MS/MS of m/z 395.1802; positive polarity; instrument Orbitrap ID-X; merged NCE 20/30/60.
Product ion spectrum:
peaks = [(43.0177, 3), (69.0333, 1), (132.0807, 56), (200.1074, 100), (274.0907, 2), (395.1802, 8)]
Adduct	[M+H]+
Formula	C23H26N2O2S
Rdbe	12
Groups	amide, thioether, benzene ring
Smiles	CCc1ccc(-c2nc(CSCC(=O)NCCc3ccccc3)c(C)o2)cc1
Name	iCRT3
